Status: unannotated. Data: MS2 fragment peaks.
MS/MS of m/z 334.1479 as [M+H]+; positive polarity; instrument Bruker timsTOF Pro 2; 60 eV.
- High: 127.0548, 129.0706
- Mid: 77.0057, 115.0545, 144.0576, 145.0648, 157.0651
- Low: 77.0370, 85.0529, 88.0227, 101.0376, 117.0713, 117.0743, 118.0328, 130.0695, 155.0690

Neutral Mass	333.1399
Precursor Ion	C18H24NO3S+
Fragments	144.0576 C10H8O+; 129.0706 C10H9+; 127.0548 C10H7+
Formula	C18H23NO3S
Groups	amide; benzene ring
Smiles	CC(C)(C)S(=O)CCNC(=O)COc1ccc2ccccc2c1
